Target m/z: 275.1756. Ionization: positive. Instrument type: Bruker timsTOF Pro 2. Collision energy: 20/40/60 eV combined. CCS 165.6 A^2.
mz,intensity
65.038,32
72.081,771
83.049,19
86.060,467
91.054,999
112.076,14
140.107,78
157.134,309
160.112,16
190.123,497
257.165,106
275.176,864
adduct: [M+H-H2O]+
formula: C16H24N2O3
groups: amide, alcohol, benzene ring
smiles: c1cccc(CC(=O)NC(CCC)C(=O)NCC(C)O)c1
name: N-[(2S)-2-hydroxypropyl]-2-(2-phenylacetamido)pentanamide
